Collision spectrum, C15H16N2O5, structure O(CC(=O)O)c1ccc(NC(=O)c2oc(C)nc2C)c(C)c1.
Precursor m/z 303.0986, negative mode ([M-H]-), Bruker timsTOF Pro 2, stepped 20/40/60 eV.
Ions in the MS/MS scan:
92.0506 / 3 "C6H6N-"; 96.0453 / 5 "C5H6NO-"; 120.0458 / 8 "C7H6NO-"; 121.0535 / 5 "C7H7NO-"; 132.0457 / 7 "C8H6NO-"; 148.0408 / 27 "C8H6NO2-"; 230.0698 / 4 "C12H10N2O3-"; 245.0938 / 100 "C13H13N2O3-"; 259.1102 / 3 "C14H15N2O3-"; 303.0995 / 5 "C15H15N2O5-"
CCS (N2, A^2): 171.2
